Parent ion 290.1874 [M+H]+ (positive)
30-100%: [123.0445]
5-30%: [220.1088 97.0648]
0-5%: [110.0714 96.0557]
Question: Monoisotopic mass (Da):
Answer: 289.1790
Question: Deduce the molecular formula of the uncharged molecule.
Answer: C16H23N3O2
Question: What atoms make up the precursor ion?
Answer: C16H24N3O2+
Question: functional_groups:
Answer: amide; furan; pyrazole
Question: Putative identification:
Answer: 2,4-dimethyl-N-[5-methyl-1-(3-methylbutyl)-1H-pyrazol-4-yl]furan-3-carboxamide
Question: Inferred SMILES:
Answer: Cc1coc(C)c1C(=O)Nc1cnn(CCC(C)C)c1C
Question: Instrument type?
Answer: Bruker timsTOF Pro 2
Question: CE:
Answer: 40 eV
Question: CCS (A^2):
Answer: 176.8
